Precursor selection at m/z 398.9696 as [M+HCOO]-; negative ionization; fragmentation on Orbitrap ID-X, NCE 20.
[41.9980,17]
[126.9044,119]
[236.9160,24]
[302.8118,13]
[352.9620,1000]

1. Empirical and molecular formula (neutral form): C9H11IN2O5
2. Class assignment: Pyrimidine 2-deoxyribonucleosides
3. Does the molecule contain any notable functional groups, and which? alcohol; pyrimidine
4. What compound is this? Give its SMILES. O=c1[nH]c(=O)n(C2CC(O)C(CO)O2)cc1I
5. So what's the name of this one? idoxuridine
